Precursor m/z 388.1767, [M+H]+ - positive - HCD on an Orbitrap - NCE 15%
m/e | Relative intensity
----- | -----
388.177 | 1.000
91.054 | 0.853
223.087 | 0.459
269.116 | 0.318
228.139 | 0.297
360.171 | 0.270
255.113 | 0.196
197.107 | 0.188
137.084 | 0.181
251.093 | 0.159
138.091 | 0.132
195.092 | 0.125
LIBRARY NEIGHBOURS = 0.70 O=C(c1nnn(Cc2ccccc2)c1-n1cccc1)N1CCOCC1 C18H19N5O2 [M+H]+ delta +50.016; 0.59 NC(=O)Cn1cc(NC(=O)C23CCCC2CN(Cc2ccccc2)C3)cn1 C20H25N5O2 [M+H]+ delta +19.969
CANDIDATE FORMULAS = C22H21N5O2 (-0.3 ppm), C14H23ClFN9O (-1.0 ppm), C12H27F2N7OS2 (+2.0 ppm), C13H29N3O8S (+4.9 ppm); 42 CHNOPSFCl formulas within 5 ppm
FORMULA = C22H21N5O2
FRAGMENTS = 251.093 C14H11N4O+; 137.084 C8H11NO+; 91.054 C7H7+
DIAGNOSTIC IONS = 91.054 = benzyl/tropylium
RDBE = 15
SMILES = COc1ccc(C)cc1NC(=O)c1nnn(Cc2ccccc2)c1-n1cccc1
